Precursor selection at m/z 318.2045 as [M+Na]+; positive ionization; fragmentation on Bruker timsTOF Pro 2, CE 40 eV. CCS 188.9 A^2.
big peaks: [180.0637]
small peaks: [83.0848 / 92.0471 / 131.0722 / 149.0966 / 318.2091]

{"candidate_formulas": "C17H29NO3 (+1.8 ppm), C14H30FNO4 (-2.1 ppm), C11H30N5O2P (+5.3 ppm), C15H26FN5 (-6.6 ppm), C10H26FN7O2 (+7.0 ppm); 8 CHNOPSFCl formulas within 10 ppm", "formula": "C17H29NO3", "smiles": "CC(=O)N1CCCC1C(=O)OC1CCC(C(C)(C)C)CC1"}
